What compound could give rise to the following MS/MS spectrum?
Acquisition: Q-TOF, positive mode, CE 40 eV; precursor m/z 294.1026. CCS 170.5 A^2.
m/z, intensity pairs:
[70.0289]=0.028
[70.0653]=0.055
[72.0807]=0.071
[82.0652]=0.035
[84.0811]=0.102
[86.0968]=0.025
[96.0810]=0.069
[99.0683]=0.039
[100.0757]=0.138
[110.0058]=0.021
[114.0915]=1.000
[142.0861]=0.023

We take [M+H]+, so the intact neutral weighs 294.1026 - 1.0073 = 293.0953 Da.
34 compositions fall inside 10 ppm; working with C12H15N5O2S (+2.3 ppm; RDBE 8).
Which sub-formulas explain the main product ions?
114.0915 C6H12NO+, loss of C6H4N4OS
100.0757 C5H10NO+, loss of C7H6N4OS; methylene-morpholinium
96.0810 C6H10N+, loss of C6H6N4O2S
84.0811 C5H10N+, loss of C7H6N4O2S
72.0807 C4H10N+, loss of C8H6N4O2S
Fragment-to-structure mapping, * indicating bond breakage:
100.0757 *N1CCOC(C)C1
Match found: C12H15N5O2S / CC1CN(C(=O)Cn2nnc(-c3cccs3)n2)CCO1
